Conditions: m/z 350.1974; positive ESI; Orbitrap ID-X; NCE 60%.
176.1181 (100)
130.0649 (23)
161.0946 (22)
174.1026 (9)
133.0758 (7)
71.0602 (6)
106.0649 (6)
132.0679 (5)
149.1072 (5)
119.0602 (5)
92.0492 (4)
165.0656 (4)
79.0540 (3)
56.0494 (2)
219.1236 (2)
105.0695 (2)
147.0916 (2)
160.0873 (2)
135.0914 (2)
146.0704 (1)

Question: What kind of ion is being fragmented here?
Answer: [M+H]+
Question: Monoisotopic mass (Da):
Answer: 349.1903
Question: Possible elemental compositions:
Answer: C20H23N5O (-0.4 ppm), C12H25ClFN9 (-1.2 ppm), C17H29F2NO2S (+4.1 ppm), C9H26ClF2N9O (-4.5 ppm); 14 CHNOPSFCl formulas within 5 ppm
Question: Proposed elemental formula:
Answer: C20H23N5O
Question: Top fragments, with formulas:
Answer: 176.1181 C10H14N3+; 174.1026 C10H12N3+; 161.0946 C9H11N3+; 133.0758 C8H9N2+; 130.0649 C9H8N+
Question: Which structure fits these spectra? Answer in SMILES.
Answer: CN(C)c1ncc2c(n1)CCC(NC(=O)Cn1ccc3ccccc31)C2
